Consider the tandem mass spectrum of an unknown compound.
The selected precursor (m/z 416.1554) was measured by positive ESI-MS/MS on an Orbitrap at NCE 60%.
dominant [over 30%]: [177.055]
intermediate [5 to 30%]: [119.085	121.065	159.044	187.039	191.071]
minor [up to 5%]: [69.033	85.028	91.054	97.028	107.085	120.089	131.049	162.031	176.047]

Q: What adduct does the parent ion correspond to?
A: [M+NH4]+
Q: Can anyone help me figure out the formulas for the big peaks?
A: 177.055 C10H9O3+, 159.044 C10H7O2+, 121.065 C8H9O+
Q: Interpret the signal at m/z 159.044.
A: C10H7O2+
Q: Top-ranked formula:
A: C18H22O10
Q: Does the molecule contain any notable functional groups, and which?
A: carboxylic acid, alcohol, methoxy, glycoside, benzene ring, furan
Q: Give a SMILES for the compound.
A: c1(OC2OC(CO)C(O)C(O)C2O)c(CCC(=O)O)cc2ccoc2c1OC
Q: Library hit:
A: Cnidioside B
